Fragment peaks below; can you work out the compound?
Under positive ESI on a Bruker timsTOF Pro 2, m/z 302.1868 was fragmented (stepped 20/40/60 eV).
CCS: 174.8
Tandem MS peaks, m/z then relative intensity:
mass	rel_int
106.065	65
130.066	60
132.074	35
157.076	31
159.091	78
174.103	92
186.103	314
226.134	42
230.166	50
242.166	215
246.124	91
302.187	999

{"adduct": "[M+H]+", "formula": "C17H23N3O2", "smiles": "COCC(=O)Nc1c(C)c(C(C)(C)C)nn1-c1ccccc1"}
